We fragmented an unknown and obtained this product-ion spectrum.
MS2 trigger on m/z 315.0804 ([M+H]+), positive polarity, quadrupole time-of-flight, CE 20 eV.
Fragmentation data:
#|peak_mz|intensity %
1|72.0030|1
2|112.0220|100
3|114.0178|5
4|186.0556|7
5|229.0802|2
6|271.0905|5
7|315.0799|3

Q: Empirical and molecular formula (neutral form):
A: C16H14N2O3S
Q: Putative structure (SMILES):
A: Cc1csc(COC(=O)c2nc(C)oc2-c2ccccc2)n1
